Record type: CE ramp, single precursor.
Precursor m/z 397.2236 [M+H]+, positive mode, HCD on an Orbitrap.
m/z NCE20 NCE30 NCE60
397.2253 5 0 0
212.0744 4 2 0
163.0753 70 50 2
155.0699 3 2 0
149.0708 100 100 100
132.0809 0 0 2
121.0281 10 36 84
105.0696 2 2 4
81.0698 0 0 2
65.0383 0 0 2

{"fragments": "163.0753 C10H11O2+, 149.0708 C8H9N2O+, 121.0281 C7H5O2+", "formula": "C22H28N4O3", "smiles": "CC(C)Oc1ccc(C(=O)N2CCN(C(=O)c3cnn4c3CCCC4)CC2)cc1"}
